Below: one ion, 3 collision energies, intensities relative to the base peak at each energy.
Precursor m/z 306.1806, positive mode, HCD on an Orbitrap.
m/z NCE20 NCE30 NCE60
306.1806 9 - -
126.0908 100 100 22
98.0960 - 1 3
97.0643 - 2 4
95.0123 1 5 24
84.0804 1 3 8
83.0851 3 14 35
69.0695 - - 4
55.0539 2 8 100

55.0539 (C4H7+) becomes the base peak at high energy, while 126.0908 (C7H12NO+) holds that role at low energy.
{"adduct": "[M+H]+", "fragments": "126.0908 C7H12NO+, 95.0123 C5H3O2+, 83.0851 C6H11+, 55.0539 C4H7+", "formula": "C16H23N3O3", "smiles": "CC1CCN(C(=O)N2CCN(C(=O)c3ccco3)CC2)CC1"}
